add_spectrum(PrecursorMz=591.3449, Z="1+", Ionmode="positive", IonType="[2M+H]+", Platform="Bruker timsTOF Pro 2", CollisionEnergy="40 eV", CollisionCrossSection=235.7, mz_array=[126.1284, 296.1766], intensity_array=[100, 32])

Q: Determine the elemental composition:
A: C18H21N3O
Q: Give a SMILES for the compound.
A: CC1CCN(CCn2cc(C#N)c(=O)c3ccccc32)CC1
